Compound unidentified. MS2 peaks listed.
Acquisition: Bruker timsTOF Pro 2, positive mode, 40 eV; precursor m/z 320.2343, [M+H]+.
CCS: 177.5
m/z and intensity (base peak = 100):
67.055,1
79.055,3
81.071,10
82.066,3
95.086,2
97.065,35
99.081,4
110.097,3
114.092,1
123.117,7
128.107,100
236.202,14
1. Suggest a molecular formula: C18H29N3O2
2. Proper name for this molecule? [(2,6-dimethylcyclohex-2-en-1-yl)methyl][(3-methyl-1,2,4-oxadiazol-5-yl)(oxan-4-yl)methyl]amine
3. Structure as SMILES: CC1=CCCC(C)C1CNC(c1nc(C)no1)C1CCOCC1
